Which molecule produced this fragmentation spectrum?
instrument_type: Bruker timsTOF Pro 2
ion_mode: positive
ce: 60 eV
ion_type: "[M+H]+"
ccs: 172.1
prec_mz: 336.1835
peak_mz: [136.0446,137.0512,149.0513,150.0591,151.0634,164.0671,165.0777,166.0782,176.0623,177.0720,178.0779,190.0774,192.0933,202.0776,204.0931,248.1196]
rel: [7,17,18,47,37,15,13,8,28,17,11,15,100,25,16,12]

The [M+H]+ assignment implies a neutral mass of 336.1835 - 1.0073 = 335.1762 Da.
Of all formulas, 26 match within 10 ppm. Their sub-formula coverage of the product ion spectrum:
C17H26N3O2P -0.1 ppm, 77%
C16H22FN5O2 +1.4 ppm, 94%
C11H25N7O3S +6.8 ppm, 87%
The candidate C16H22FN5O2 wins on explained fragment intensity; error +1.4 ppm, RDBE 8.
Reading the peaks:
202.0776 C11H9FN3+, loss of C5H14N2O2
192.0933 C10H11FN3+, loss of C6H12N2O2
176.0623 C9H7FN3+, loss of C7H16N2O2
150.0591 C8H7FN2+, loss of C8H16N3O2
149.0513 C8H6FN2+, loss of C8H17N3O2
Product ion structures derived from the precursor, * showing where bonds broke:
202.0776 *CCN(C*)c1nc2c(F)cccc2n1C
150.0591 *c1nc2c(F)cccc2n1C
149.0513 *c1nc2c(F)cccc2n1C
Answer: C16H22FN5O2, CN(CC(N)=O)CC1CN(c2nc3c(F)cccc3n2C)CCO1
